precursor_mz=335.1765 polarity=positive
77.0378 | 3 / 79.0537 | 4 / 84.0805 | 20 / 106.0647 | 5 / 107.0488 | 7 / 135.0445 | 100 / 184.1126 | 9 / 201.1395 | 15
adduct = [M+H]+
candidate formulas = C8H21F3N8O3 (+1.1 ppm), C11H23FN8OS (-2.2 ppm), C13H26F4N2OS (-2.9 ppm), C21H22N2O2 (+3.3 ppm); 38 CHNOPSFCl formulas within 10 ppm
formula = C21H22N2O2
precursor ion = C21H23N2O2+
fragments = 201.1395 C13H17N2+, 184.1126 C13H14N+, 135.0445 C8H7O2+, 107.0488 C7H7O+, 106.0647 C7H8N+, 84.0805 C5H10N+, 79.0537 C6H7+
smiles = Cc1ccc(C(=O)N2CCC(c3cc4ccccc4[nH]3)CC2)c(O)c1
instrument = Bruker timsTOF Pro 2
collision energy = 40 eV
ccs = 180.4
